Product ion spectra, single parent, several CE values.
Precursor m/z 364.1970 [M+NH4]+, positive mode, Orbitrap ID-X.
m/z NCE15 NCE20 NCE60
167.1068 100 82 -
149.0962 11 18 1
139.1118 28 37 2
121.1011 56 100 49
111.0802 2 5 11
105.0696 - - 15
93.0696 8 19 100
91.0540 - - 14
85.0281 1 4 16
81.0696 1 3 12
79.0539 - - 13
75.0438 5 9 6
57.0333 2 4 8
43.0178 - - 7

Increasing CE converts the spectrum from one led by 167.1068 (C10H15O2+) to one led by 93.0696 (C7H9+).
Major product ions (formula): 167.1068 C10H15O2+, 149.0962 C10H13O+, 139.1118 C9H15O+, 121.1011 C9H13+, 111.0802 C7H11O+, 105.0696 C8H9+, 93.0696 C7H9+, 91.0540 C7H7+. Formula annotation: C16H26O8. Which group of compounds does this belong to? Terpene glycosides. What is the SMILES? C(CO)=C(C)CCC=C(C)C(=O)OC1OC(CO)C(O)C(O)C1O. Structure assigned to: [(2S,3R,4S,5S,6R)-3,4,5-trihydroxy-6-(hydroxymethyl)oxan-2-yl] (2E,6E)-8-hydroxy-2,6-dimethylocta-2,6-dienoate. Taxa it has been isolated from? Radermachera sinica, Penstemon virens.
